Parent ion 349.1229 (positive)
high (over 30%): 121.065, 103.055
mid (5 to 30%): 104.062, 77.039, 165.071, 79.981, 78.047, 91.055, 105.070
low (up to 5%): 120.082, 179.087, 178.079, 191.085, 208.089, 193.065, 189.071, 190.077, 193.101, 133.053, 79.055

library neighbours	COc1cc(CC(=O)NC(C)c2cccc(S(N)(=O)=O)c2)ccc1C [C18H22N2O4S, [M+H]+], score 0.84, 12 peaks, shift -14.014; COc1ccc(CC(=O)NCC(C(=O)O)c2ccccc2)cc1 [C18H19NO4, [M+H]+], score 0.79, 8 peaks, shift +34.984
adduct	[M+H]+
formula	C17H20N2O4S
fragments	121.065 C8H9O+, 104.062 C8H8+, 103.055 C8H7+
name	2-(4-methoxyphenyl)-N-[1-(3-sulfamoylphenyl)ethyl]acetamide
smiles	COc1ccc(CC(=O)NC(C)c2cccc(S(N)(=O)=O)c2)cc1
instrument	Bruker timsTOF Pro 2
collision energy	60 eV
